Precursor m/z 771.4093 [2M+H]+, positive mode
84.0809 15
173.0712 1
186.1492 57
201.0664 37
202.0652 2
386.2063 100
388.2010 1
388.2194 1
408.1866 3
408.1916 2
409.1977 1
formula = C21H27N3O4
precursor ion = C42H55N6O8+
fragments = 386.2063 C21H28N3O4+, 201.0664 C11H9N2O2+, 186.1492 C10H20NO2+, 84.0809 C5H10N+
diagnostic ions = 84.0809 = tetrahydropyridinium (piperidine type)
rdbe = 10
smiles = c12ccccc1nc(CCC(=O)N1CCC(OCC3CCCO3)CC1)[nH]c2=O
instrument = Bruker timsTOF Pro 2
collision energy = stepped 20/40/60 eV
ccs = 270.3
